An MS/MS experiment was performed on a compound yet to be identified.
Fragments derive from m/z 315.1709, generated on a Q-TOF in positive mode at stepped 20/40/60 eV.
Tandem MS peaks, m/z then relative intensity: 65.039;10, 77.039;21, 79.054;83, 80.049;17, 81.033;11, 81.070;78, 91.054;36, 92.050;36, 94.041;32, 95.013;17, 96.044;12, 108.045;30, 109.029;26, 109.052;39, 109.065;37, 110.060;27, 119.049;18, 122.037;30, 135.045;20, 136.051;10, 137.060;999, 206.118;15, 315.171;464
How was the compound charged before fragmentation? [M+H]+. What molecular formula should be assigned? C18H22N2O3. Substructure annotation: amide; pyridine; pyrrolidine; furan. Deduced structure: CC(C)c1occc1C(=O)N1CCC(OCc2ccncc2)C1.
